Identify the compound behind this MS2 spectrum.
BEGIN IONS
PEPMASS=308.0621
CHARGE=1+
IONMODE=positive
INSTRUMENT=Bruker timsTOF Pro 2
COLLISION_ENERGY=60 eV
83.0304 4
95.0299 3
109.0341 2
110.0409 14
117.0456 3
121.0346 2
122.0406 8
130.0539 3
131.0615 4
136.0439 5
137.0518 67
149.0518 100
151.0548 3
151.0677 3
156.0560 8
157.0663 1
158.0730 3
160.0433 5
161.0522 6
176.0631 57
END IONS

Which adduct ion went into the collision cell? [M+H]+
exact_mass_neutral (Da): 307.0539
Dominant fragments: 176.0631 C9H7FN3+, 161.0522 C9H6FN2+, 156.0560 C9H6N3+, 110.0409 C6H5FN+
Loss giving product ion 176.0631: C3H4N2O2S
Q: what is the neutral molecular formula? C12H10FN5O2S
What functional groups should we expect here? aniline nitrogen, sulfonamide, benzene ring, pyrazole, aryl fluoride
Identified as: N-[5-fluoro-2-(1H-pyrazol-1-yl)phenyl]-1H-pyrazole-4-sulfonamide
Deduced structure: O=S(=O)(Nc1cc(F)ccc1-n1cccn1)c1cn[nH]c1
